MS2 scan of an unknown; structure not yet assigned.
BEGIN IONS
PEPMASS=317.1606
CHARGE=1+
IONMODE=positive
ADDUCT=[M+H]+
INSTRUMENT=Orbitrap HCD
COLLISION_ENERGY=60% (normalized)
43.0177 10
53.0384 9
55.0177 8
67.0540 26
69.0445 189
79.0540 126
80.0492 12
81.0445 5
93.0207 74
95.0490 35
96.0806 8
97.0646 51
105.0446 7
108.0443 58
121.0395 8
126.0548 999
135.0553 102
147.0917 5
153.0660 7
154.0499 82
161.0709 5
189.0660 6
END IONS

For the [M+H]+ case the neutral comes to 317.1606 - 1.0073 = 316.1533 Da.
Tolerance 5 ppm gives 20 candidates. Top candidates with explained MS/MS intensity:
C16H20N4O3 -0.7 ppm, 100%
C9H17FN10O2 +4.2 ppm, 96%
C13H21FN4O4 -4.3 ppm, 99%
Selected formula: C16H20N4O3 (error -0.7 ppm, RDBE 9).
Here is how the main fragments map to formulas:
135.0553 C7H7N2O+, loss of C9H14N2O2
126.0548 C6H8NO2+, loss of C10H13N3O
108.0443 C6H6NO+, loss of C10H15N3O2
97.0646 C6H9O+, loss of C10H12N4O2
93.0207 C5H3NO+, loss of C11H18N3O2
79.0540 C6H7+, loss of C10H14N4O3
69.0445 C3H5N2+, loss of C13H16N2O3
Final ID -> COc1cccc(C(=O)NC2CC(Cn3ccnc3)CC2O)n1 | C16H20N4O3
